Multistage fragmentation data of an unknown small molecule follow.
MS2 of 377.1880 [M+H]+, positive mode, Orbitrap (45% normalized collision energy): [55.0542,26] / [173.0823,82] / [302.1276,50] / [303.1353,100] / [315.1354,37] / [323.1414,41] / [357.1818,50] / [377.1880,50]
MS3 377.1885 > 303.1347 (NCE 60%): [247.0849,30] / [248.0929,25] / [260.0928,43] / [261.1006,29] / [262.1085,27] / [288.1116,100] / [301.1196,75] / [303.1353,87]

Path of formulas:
C21H22FN6+ -(C4H7F)-> C17H15N6+
Based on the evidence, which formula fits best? C21H21FN6. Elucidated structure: Cc1c(F)c(Nc2ccc(-c3cn(C)cn3)cn2)cc2c1ncn2CC1CC1.
